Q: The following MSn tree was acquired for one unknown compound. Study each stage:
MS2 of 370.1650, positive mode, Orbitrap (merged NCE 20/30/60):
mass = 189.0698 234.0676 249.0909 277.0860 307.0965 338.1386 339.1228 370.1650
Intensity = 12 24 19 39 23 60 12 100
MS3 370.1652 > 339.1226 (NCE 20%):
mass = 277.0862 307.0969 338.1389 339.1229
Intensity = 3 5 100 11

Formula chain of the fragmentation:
C21H24NO5+ -(CH5N)-> C20H19O5+
Precursor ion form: [M+H]+
Provide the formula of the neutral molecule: C21H23NO5
Class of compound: Organoheterocyclic compounds > Benzazepines
Predicted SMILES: COc1cc2c(cc1O)C1(OC)Cc3ccc4c(c3C1N(C)CC2)OCO4
Record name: Fumaritridine
Source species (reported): Fumaria rostellata
